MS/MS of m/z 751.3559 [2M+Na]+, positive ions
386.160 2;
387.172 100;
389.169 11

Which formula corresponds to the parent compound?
C19H28N2O3S
What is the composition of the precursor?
C38H56N4NaO6S2+
MS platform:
Bruker timsTOF Pro 2
Which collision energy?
40 eV
Collision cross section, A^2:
275.7
